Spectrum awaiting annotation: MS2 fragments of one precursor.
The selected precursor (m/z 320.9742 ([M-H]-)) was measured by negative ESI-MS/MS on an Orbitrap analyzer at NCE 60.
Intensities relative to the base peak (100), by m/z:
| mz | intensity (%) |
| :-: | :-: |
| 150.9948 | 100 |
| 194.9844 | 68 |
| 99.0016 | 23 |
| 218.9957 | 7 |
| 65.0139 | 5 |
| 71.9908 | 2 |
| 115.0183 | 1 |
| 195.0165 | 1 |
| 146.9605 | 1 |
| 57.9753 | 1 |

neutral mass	321.9815
precursor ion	C13H6ClN2O4S-
fragments	99.0016 C3H3N2S-
formula	C13H7ClN2O4S
rdbe	11
groups	amide; phenol; benzene ring; thiazole; aryl chloride
smiles	O=C(Nc1nccs1)c1c(O)c2cc(Cl)ccc2oc1=O
